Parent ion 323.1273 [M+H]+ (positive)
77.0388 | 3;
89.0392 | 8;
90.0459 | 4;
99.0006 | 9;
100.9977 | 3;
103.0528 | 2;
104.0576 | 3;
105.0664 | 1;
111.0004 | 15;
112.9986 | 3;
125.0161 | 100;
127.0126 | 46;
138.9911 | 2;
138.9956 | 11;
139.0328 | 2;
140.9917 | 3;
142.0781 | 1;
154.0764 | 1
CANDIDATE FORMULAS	C15H19ClN4O2 (+1.1 ppm), C15H27ClOS2 (+2.6 ppm), C9H20F2N2O8 (+3.9 ppm); 59 CHNOPSFCl formulas within 10 ppm
FORMULA	C15H19ClN4O2
DIAGNOSTIC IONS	125.0161 = chlorobenzyl, 77.0388 = phenyl
NAME	1-[2-(2-chlorophenyl)-2-methylpropyl]-3-[(5-methyl-1,2,4-oxadiazol-3-yl)methyl]urea
SMILES	Cc1nc(CNC(=O)NCC(C)(C)c2ccccc2Cl)no1
INSTRUMENT	Bruker timsTOF Pro 2
COLLISION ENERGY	60 eV
CCS	168.0
